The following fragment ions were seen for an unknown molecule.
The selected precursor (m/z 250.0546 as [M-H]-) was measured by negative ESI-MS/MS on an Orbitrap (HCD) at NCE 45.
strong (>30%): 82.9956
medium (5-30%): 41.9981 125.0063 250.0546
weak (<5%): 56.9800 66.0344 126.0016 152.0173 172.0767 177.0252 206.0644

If [M-H]- is correct, the neutral compound is 250.0546 + 1.0073 = 251.0619 Da.
Exam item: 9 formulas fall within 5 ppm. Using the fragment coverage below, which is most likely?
C10H7F2N5O 0.0 ppm, 5%
C12H13NO3S +1.0 ppm, 100%
C10H15F2NS2 +1.9 ppm, 80%
C9H14FNO4S -3.5 ppm, 95%
C7H14ClN5OS +4.5 ppm, 96%
Peak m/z 206.0644 is consistent with C11H12NOS-, a subformula of C12H13NO3S but not of C7H14ClN5OS.
Highest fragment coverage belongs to C12H13NO3S, which deviates by +1.0 ppm and has RDBE 7.
Diagnostic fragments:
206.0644 C11H12NOS-, loss of carbon dioxide (CO2)
152.0173 C7H6NOS-, loss of C5H6O2
82.9956 C4H3S-, loss of C8H9NO3
41.9981 CNO-, loss of C11H12O2S; cyanate
Correct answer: O=C(O)C1CC2CCC1N2C(=O)c1ccsc1 with formula C12H13NO3S
